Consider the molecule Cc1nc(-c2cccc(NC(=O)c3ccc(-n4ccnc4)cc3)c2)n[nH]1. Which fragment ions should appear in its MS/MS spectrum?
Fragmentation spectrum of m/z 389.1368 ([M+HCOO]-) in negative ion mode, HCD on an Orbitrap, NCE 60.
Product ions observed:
dominant, 30-100%	143.0609 [C9H7N2-] / 199.0619 [C10H7N4O-]
intermediate, 5-30%	67.0297 [C3H3N2-] / 156.0562 [C9H6N3-]
minor, 0-5%	171.0558 [C10H7N2O-]
